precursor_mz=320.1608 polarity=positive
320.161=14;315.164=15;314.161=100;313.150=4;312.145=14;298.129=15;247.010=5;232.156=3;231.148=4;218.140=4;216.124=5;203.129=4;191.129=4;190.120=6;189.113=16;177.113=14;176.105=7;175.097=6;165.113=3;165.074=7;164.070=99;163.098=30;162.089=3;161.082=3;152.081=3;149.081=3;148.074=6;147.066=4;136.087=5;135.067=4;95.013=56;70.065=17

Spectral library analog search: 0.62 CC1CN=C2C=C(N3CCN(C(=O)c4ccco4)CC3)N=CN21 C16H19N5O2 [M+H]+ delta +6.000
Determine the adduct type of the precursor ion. [M+NH4]+
Candidate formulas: C9H18N8O2S (-1.2 ppm), C11H21F3N2O2S (-2.0 ppm), C17H14N6 (-3.4 ppm), C10H19N6O3P (+4.5 ppm); 20 CHNOPSFCl formulas within 5 ppm
What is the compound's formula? C17H14N6
Which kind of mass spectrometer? Orbitrap ID-X
Collision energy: NCE 45%
